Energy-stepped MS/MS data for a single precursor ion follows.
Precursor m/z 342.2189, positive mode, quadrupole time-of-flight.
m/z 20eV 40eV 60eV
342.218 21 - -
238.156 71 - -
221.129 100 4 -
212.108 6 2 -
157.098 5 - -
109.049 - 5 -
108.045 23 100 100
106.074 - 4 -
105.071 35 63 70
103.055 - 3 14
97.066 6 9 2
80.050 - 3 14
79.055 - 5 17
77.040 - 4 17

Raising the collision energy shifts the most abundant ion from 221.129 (C12H17N2O2+) to 108.045 (C6H6NO+).
Adduct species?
[M+H]+
Determine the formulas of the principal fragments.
238.156 C12H20N3O2+, 221.129 C12H17N2O2+, 108.045 C6H6NO+, 105.071 C8H9+, 103.055 C8H7+, 80.050 C5H6N+, 79.055 C6H7+, 77.040 C6H5+
Based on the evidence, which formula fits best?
C20H27N3O2
Elucidated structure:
CC(NC1(CNC(=O)c2cccn2C)CCOCC1)c1ccccc1
